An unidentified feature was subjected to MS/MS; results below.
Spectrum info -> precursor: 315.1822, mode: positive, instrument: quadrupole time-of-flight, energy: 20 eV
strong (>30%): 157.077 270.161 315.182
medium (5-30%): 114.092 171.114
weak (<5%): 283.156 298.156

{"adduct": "[M+H]+", "formula": "C17H22N4O2", "smiles": "COCC1(C(N)=O)CCCN1Cc1nccn1-c1ccccc1"}
